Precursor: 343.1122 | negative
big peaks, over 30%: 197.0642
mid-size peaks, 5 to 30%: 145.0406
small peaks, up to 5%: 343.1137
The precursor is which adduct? [M-H]-. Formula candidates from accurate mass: C18H20N2O3S (0.0 ppm), C18H17F5O (-1.4 ppm), C12H21N6O2PS (+3.0 ppm), C15H27ClF2S2 (-4.7 ppm); 41 CHNOPSFCl formulas within 5 ppm. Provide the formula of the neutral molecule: C18H20N2O3S. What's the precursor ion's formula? C18H19N2O3S-. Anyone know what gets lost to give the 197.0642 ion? C8H6N2O. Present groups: lactam, aniline nitrogen, sulfonamide, benzene ring. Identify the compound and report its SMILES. CCC(C)c1ccc(S(=O)(=O)N2CC(=O)Nc3ccccc32)cc1. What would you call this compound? 4-[(4-sec-butylphenyl)sulfonyl]-3,4-dihydro-2(1H)-quinoxalinone. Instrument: Orbitrap ID-X. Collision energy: 20% (normalized).
